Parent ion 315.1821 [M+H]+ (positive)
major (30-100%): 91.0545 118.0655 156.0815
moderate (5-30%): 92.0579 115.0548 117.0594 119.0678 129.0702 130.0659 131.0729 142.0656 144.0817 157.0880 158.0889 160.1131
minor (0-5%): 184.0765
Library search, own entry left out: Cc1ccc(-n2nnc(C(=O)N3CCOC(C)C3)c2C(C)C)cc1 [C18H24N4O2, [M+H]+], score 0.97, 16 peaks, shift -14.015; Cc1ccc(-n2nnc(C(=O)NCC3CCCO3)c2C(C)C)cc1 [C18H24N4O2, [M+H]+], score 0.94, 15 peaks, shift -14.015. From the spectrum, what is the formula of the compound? C17H22N4O2. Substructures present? amide; benzene ring; morpholine. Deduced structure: Cc1ccc(-n2nnc(C(=O)N3CCOCC3)c2C(C)C)cc1. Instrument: Bruker timsTOF Pro 2. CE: 60 eV. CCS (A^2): 176.7.
